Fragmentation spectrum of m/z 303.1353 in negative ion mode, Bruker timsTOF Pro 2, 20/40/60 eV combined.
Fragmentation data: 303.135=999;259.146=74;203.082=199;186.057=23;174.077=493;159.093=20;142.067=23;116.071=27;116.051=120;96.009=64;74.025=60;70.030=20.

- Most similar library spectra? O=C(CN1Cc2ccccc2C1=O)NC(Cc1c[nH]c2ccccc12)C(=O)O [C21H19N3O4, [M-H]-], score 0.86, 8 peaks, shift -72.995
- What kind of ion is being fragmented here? [M-H]-
- Predicted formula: C16H20N2O4
- Main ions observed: 203.082 C11H11N2O2-, 174.077 C7H12NO4-, 116.051 C8H6N-
- Functional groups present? carboxylic acid, amide, benzene ring, indole
- Structure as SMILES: CC(C)OCC(=O)NC(Cc1c[nH]c2ccccc12)C(=O)O
